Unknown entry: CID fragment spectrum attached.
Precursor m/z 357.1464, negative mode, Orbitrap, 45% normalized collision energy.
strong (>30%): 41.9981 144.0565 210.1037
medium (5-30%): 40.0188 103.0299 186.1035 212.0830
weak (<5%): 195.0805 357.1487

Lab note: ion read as [M-H]-, so M = 357.1464 + 1.0073 = 358.1537 Da.
Candidate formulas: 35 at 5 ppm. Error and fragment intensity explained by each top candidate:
C12H22N8O3S +0.3 ppm, 96%
C20H18N6O -1.5 ppm, 100%
C15H18F4N6 +2.1 ppm, 75%
C12H20ClFN10 -2.3 ppm, 79%
C17H19FN6O2 -4.7 ppm, 100%
Tie-break: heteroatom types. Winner C20H18N6O (-1.5 ppm, RDBE 15); runner-up C17H19FN6O2 needs more element kinds.
Product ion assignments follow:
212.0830 C12H10N3O-, loss of C8H7N3
186.1035 C11H12N3-, loss of C9H5N3O
144.0565 C8H6N3-, loss of C12H11N3O
41.9981 CNO-, loss of C19H17N5; cyanate
Cleavage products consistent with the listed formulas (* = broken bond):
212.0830 *C(=O)Nc1ccc(-n2cnc(C)c2C)cc1
186.1035 *Nc1ccc(-n2cnc(C)c2C)cc1
144.0565 *c1cc(-c2ccccn2)n[nH]1
Our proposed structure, c1cc(-n2cnc(C)c2C)ccc1NC(=O)c1cc(-c2ccccn2)n[nH]1, matches the formula C20H18N6O.
